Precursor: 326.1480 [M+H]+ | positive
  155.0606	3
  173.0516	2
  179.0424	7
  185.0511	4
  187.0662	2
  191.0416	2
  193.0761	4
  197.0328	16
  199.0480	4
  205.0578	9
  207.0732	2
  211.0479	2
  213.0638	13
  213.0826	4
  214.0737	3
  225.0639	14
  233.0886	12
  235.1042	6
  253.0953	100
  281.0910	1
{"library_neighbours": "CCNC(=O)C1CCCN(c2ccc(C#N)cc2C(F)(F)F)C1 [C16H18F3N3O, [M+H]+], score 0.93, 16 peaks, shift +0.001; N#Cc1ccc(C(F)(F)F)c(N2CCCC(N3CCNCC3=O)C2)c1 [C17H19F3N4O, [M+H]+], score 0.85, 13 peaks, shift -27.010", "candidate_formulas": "C18H22ClF2N (-0.5 ppm), C16H18F3N3O (+1.6 ppm), C15H29Cl2NS (+2.9 ppm), C10H21ClFN7O2 (-6.8 ppm), C15H20FN3O4 (-9.4 ppm); 37 CHNOPSFCl formulas within 10 ppm", "formula": "C16H18F3N3O", "fragments": "253.0953 C13H12F3N2+; 235.1042 C13H13F2N2+; 233.0886 C13H11F2N2+; 225.0639 C11H8F3N2+; 213.0826 C13H10FN2+; 213.0638 C10H8F3N2+; 197.0328 C9H4F3N2+; 185.0511 C11H6FN2+", "groups": "amide, aniline nitrogen, nitrile, benzene ring, piperidine, trifluoromethyl", "name": "1-[3-cyano-4-(trifluoromethyl)phenyl]-N-ethylpiperidine-3-carboxamide", "smiles": "CCNC(=O)C1CCCN(c2ccc(C(F)(F)F)c(C#N)c2)C1", "instrument": "Bruker timsTOF Pro 2", "collision_energy": "40 eV", "ccs": "172.0"}
